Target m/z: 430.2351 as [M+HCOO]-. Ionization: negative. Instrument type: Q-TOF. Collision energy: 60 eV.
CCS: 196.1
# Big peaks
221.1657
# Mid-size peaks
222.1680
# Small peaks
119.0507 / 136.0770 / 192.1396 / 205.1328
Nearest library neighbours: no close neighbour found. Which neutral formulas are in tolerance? C22H31N3O3 (+0.9 ppm), C20H28FN7 (-5.5 ppm), C20H30F3N3O (+7.3 ppm), C14H32FN5O6 (+8.4 ppm), C17H29F2N7O (-8.5 ppm); 43 CHNOPSFCl formulas within 10 ppm. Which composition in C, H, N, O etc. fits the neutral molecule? C22H31N3O3. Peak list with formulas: 221.1657 C13H21N2O-. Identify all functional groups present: amide; phenol; urea; benzene ring. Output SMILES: CC(=O)NC1(CNC(=O)NCCc2ccc(O)cc2)C2CC3CC(C2)CC1C3. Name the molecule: N-{2-[({[2-(4-hydroxyphenyl)ethyl]carbamoyl}amino)methyl]adamantan-2-yl}acetamide.
